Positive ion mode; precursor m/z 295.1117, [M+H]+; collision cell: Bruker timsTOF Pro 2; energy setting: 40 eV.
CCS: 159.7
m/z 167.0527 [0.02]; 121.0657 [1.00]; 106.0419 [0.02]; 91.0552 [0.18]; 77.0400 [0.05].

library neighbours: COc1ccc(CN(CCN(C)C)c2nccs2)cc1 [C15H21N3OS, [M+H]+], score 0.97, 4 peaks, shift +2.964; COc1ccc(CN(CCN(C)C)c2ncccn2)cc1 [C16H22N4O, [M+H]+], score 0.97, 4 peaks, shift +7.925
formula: C14H18N2O3S
fragments: 121.0657 C8H9O+, 91.0552 C7H7+, 77.0400 C6H5+
diagnostic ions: 91.0552 = benzyl/tropylium; 77.0400 = phenyl
smiles: C=CCNC(=O)NC(=O)CSCc1cccc(OC)c1
